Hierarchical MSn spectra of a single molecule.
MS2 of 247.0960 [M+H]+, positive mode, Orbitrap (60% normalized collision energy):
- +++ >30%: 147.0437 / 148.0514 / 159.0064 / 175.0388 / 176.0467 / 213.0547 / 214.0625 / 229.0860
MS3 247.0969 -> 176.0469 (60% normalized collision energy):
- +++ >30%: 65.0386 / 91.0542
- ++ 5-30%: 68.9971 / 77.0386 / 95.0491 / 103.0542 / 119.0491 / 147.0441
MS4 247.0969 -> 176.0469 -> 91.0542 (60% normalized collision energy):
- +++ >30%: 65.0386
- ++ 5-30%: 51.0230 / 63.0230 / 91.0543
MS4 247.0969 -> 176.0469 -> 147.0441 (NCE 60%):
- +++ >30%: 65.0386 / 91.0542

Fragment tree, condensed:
C14H15O4+ -(C4H7O)-> C10H8O3+ -(CHO)-> C9H7O2+
1. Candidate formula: C14H14O4
2. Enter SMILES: CC1(C)Oc2cc3oc(=O)ccc3cc2CC1O
3. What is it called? Decursinol, (-)-
4. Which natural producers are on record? Angelica gigas, Phlojodicarpus villosus
